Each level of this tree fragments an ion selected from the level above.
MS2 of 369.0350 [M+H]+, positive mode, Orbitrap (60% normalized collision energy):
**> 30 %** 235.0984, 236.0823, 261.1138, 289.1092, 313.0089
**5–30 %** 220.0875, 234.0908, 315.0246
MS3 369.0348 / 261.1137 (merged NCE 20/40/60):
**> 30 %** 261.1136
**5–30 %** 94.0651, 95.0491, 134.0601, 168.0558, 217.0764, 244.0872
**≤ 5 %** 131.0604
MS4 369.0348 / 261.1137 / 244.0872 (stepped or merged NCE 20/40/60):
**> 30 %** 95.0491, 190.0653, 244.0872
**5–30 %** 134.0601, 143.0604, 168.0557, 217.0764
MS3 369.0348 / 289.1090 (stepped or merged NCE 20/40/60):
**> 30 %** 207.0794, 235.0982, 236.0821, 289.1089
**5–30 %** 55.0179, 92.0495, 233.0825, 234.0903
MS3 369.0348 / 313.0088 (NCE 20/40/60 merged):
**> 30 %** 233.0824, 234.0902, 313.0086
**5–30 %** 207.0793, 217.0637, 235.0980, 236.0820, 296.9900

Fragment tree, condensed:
C17H14BrN4O+, minus CHBrO gives C16H13N4+, minus H3N gives C16H10N3+
C17H14BrN4O+, minus BrH gives C17H13N4O+
C17H14BrN4O+, minus C3H4O gives C14H10BrN4+
Formula	C17H13BrN4O
Class	Organoheterocyclic compounds > Diazanaphthalenes > Benzodiazines
Np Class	Alkaloids; Anthranilic acid alkaloids
Smiles	C=CC(=O)Nc1ccc2ncnc(Nc3cccc(Br)c3)c2c1
Reported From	Homo sapiens
